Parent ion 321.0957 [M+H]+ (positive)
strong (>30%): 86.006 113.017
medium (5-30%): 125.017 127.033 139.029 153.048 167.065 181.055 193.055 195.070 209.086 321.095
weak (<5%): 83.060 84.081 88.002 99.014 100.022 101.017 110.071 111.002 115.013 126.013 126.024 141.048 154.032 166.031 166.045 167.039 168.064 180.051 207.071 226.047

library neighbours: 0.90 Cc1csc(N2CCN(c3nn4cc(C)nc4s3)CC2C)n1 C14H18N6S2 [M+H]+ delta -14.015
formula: C13H16N6S2
precursor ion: C13H17N6S2+
rdbe: 9
groups: piperazine, imidazole, thiazole
smiles: c1c(C)nc2sc(N3CCN(c4nccs4)C(C)C3)nn12
instrument: Bruker timsTOF Pro 2
collision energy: 40 eV
ccs: 173.3
